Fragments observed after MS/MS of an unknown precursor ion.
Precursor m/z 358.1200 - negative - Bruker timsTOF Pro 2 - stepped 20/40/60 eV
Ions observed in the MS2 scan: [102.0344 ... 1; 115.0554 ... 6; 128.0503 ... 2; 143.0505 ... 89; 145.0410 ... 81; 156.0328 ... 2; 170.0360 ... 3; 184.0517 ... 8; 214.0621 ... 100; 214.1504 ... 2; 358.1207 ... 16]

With [M-H]- as the ion type, we get M = 358.1200 + 1.0073 = 359.1273.
There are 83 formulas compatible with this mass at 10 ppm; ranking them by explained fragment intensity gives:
C16H20F3N3OS -1.8 ppm, 100%
C21H17N3O3 +0.8 ppm, 99%
C14H17N9OS -1.1 ppm, 99%
C11H15F2N9O3 +1.9 ppm, 99%
Coverage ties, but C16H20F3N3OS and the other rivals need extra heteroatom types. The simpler C21H17N3O3 is right (+0.8 ppm; RDBE 15).
So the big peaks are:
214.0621 C11H8N3O2-, loss of C10H8O
184.0517 C10H6N3O-, loss of C11H10O2
170.0360 C9H4N3O-, loss of C12H12O2
145.0410 C8H5N2O-, loss of C13H11NO2
143.0505 C10H7O-, loss of C11H9N3O2
115.0554 C9H7-, loss of C12H9N3O3
Structural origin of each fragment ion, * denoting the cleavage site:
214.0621 *CCNC(=O)c1n[nH]c(=O)c2ccccc12
145.0410 *c1n[nH]c(=O)c2ccccc12
143.0505 *Oc1ccc2ccccc2c1
So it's C(=O)(NCCOc1ccc2ccccc2c1)c1n[nH]c(=O)c2ccccc12, which fits C21H17N3O3.
